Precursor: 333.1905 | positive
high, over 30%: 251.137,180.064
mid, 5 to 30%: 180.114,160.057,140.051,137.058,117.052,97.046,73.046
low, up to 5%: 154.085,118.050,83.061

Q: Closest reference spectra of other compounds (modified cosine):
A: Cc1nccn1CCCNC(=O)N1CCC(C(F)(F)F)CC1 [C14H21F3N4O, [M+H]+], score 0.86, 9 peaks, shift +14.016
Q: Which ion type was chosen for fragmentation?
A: [M+H]+
Q: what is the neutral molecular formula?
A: C15H23F3N4O
Q: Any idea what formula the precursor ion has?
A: C15H24F3N4O+
Q: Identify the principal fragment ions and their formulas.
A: 251.137 C11H18F3N2O+, 180.064 C7H9F3NO+, 117.052 C6H7F2+
Q: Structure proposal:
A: Cc1nccn1CC(C)CNC(=O)N1CC(C)(CC(F)(F)F)C1
Q: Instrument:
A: Bruker timsTOF Pro 2
Q: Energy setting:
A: 40 eV
Q: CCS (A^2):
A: 176.3
